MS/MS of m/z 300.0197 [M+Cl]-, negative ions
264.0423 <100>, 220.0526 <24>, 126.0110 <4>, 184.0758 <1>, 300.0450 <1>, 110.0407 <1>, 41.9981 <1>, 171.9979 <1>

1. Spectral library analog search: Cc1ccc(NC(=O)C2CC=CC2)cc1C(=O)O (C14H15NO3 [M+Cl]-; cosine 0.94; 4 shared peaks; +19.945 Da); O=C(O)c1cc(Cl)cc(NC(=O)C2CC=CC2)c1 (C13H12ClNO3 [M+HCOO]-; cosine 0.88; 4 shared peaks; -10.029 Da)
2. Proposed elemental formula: C13H12ClNO3
3. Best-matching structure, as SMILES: C1=CCC(C(=O)Nc2ccc(C(=O)O)c(Cl)c2)C1
4. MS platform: Orbitrap ID-X
5. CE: NCE 15/20/60 merged
